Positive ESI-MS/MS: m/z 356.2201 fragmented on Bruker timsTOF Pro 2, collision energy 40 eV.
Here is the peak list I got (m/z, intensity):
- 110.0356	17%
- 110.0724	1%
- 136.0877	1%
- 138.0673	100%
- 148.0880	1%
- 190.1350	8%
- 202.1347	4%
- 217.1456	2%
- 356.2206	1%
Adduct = [M+H]+
Formula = C18H25N7O
Smiles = CCn1nc(C)c(C(=O)N2CC(c3nc(C4CC4)n[nH]3)C(C3CC3)C2)n1
